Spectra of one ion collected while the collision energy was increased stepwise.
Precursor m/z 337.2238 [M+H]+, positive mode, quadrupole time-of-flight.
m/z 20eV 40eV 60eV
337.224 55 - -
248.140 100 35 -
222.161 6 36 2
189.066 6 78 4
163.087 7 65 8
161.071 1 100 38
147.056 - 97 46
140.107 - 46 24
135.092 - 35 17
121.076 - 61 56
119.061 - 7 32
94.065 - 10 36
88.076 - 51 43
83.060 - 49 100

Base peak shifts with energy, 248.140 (C13H18N3O2+) first, then 83.060 (C4H7N2+) at the top of the ramp.
Q: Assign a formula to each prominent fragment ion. 248.140 C13H18N3O2+, 222.161 C12H20N3O+, 189.066 C10H9N2O2+, 163.087 C9H11N2O+, 161.071 C9H9N2O+, 147.056 C8H7N2O+, 140.107 C8H14NO+, 135.092 C8H11N2+
Formula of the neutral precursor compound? C17H28N4O3
Which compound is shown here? (2R,3R)-N-ethyl-N-(2-hydroxyethyl)-2-(1-methyl-1H-imidazol-5-yl)-6-oxo-1-propylpiperidine-3-carboxamide
Putative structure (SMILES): CCCN1C(=O)CCC(C(=O)N(CC)CCO)C1c1cncn1C
